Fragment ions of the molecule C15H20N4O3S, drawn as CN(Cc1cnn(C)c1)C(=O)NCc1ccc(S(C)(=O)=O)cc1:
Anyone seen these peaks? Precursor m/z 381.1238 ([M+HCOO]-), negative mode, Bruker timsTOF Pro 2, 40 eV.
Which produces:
major, above 30% of base peak: [155.017 / 210.022]
moderate, 5-30%: [157.033 / 194.999 / 241.066 / 335.119]
minor, below 5%: [124.088 / 131.037 / 184.043 / 226.044]
Ion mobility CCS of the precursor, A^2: 185.7
